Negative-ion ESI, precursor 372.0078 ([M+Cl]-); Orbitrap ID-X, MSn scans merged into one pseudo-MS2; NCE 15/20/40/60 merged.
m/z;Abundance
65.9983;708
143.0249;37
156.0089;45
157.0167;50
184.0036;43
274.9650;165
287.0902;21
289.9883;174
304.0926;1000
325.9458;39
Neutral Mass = 337.0385
Precursor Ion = C15H13Cl3N3O2-
Fragments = 289.9883 C13H6Cl2N3O-
Formula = C15H13Cl2N3O2
Rdbe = 10
Class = Indolecarboxylic acids and derivatives
Groups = ester, nitrile, benzene ring, indole, aryl chloride
Smiles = CCOC(=O)c1c(C(C#N)=CN)c2ccc(Cl)c(Cl)c2n1C
Name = KH-CB19
